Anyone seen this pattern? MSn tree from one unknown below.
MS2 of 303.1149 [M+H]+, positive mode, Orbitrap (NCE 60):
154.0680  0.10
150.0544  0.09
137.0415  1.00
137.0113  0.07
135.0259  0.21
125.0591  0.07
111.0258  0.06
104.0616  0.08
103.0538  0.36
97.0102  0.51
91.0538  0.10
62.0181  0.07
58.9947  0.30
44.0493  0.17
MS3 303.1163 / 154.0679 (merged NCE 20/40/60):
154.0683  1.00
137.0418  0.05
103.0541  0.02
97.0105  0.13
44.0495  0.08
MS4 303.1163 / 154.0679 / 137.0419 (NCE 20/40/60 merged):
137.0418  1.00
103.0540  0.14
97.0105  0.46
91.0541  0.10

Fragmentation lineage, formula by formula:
C16H19N2O2S+, minus C8H7NO2 gives C8H12NS+, minus H3N gives C8H9S+
1. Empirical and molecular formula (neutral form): C16H18N2O2S
2. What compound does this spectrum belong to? N-(3-methoxyphenyl)-3-(thiophen-2-yl)pyrrolidine-1-carboxamide
3. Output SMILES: COc1cccc(NC(=O)N2CCC(c3cccs3)C2)c1
